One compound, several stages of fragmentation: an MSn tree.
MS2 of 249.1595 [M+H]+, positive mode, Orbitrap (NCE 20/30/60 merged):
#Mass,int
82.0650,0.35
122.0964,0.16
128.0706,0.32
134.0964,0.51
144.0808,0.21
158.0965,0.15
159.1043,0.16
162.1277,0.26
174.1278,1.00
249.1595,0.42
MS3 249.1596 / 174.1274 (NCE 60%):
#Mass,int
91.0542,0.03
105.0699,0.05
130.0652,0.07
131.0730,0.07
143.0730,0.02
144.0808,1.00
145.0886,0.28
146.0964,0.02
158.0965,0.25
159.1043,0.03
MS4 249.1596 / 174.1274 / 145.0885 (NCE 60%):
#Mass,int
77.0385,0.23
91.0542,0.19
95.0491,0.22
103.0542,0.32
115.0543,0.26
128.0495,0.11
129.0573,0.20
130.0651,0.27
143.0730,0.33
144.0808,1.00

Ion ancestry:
C14H21N2O2+, minus C2H5NO2 gives C12H16N+, minus C2H5 gives C10H11N+
- Assigned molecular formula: C14H20N2O2
- Any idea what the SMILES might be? CCC1CN(C)c2ccccc2CN1CC(=O)O
